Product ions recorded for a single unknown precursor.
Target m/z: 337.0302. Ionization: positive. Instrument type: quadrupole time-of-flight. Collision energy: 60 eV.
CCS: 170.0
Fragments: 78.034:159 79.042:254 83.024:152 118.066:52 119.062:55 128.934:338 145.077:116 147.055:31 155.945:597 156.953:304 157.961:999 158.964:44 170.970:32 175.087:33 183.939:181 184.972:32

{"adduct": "[M+H]+", "formula": "C13H13BrN4O2", "smiles": "Cc1noc(C2CCN(C(=O)c3ccncc3Br)C2)n1"}
